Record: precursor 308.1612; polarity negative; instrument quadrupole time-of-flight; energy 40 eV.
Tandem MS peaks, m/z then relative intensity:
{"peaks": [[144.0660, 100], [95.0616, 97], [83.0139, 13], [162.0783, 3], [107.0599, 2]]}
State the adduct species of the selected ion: [M-H]-
Empirical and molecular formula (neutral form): C15H23N3O4
Annotated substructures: carboxylic acid; amide; morpholine; pyrazole
Structure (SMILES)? Cc1cc(C)n(C(C)CC(=O)N2CCOCC2CC(=O)O)n1
What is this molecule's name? 2-{4-[3-(3,5-dimethyl-1H-pyrazol-1-yl)butanoyl]morpholin-3-yl}acetic acid
